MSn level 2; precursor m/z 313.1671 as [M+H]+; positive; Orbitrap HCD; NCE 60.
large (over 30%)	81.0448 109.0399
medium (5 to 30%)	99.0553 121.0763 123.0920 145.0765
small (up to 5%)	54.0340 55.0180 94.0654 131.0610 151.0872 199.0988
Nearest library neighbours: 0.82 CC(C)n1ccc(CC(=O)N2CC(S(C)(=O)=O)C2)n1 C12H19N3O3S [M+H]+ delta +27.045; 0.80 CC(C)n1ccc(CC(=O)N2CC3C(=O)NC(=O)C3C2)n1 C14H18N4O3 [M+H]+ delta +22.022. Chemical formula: C17H20N4O2. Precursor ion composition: C17H21N4O2+. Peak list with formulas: 121.0763 C7H9N2+; 109.0399 C5H5N2O+; 81.0448 C4H5N2+. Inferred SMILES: CC(C)n1ccc(CC(=O)N2CCC(=O)Nc3ccccc32)n1.
